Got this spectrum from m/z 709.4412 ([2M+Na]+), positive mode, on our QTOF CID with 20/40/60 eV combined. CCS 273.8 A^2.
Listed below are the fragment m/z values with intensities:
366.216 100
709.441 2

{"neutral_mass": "343.2260", "formula": "C20H29N3O2", "fragments": "366.216 C20H29N3NaO2+"}
